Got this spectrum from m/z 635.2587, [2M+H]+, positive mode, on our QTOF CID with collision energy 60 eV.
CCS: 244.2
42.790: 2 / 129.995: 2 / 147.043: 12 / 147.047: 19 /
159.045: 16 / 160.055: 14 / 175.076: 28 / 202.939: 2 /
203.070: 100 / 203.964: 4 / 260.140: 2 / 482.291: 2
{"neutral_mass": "317.1263", "formula": "C17H19NO5", "smiles": "O=C(O)C1CCCN1C(=O)C1CC1c1ccc2c(c1)OCCO2"}
